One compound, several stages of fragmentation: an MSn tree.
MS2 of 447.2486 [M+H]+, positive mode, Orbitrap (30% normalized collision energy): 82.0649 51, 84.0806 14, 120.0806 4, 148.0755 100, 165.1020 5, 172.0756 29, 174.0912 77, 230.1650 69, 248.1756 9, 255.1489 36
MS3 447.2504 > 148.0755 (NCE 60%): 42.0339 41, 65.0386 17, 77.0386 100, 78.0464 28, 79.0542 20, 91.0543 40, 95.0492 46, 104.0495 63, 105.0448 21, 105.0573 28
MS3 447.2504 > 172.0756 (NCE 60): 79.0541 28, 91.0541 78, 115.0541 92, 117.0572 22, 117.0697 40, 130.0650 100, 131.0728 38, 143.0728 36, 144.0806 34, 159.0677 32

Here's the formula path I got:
C25H31N6O2+ -(C16H21N5O)-> C9H10NO+
C25H31N6O2+ -(C14H21N5O)-> C11H10NO+
Anyone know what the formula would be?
C25H30N6O2
Which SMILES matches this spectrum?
Cc1ccc(-n2cc(C(=O)N3CCC(NC(=O)c4cccc(N(C)C)c4)CC3)nn2)cc1C
